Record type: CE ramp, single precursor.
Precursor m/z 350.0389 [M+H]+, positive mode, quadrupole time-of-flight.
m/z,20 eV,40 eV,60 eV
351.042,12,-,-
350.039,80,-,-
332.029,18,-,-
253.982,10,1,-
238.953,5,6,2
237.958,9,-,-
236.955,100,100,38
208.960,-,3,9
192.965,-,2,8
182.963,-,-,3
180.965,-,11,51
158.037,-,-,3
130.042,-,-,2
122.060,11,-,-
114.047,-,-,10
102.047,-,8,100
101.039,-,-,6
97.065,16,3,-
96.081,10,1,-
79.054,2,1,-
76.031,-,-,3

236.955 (C10H6BrO2+) is most intense at low collision energy but is overtaken by 102.047 (C8H6+) at high collision energy.
Question: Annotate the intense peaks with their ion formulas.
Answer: 332.029 C16H15BrNO2+, 253.982 C10H9BrNO2+, 236.955 C10H6BrO2+, 180.965 C8H6Br+, 122.060 C7H8NO+, 102.047 C8H6+, 97.065 C6H9O+
Question: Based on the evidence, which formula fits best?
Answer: C16H16BrNO3
Question: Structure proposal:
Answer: C=CC1OCCC1NC(=O)c1oc2ccc(Br)cc2c1C
